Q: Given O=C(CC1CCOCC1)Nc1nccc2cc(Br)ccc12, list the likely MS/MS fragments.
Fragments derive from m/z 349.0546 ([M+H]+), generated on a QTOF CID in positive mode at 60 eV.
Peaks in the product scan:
83.050;0.26 C5H7O+, 117.058;0.03, 127.042;0.25 C9H5N+,
144.069;0.22 C9H8N2+, 205.960;1.00 C9H5BrN+, 222.987;0.54 C9H8BrN2+,
223.970;0.03
